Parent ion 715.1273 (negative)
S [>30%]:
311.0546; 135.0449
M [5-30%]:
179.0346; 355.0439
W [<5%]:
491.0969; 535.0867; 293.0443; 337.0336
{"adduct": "[M-H]-", "neutral_mass": "716.1377", "formula": "C36H28O16", "rdbe": "23", "np_class": "Shikimates and Phenylpropanoids > Lignans > Neolignans", "smiles": "Oc1ccc(CC(OC(=O)C=Cc2cc(O)c3oc(-c4ccc(O)c(O)c4)c(C(=O)OC(Cc4ccc(O)c(O)c4)C(=O)O)c3c2)C(=O)O)cc1O", "name": "Schizotenuin A", "main_family": "Lamiaceae", "instrument": "Orbitrap ID-X", "collision_energy": "30% (normalized)"}
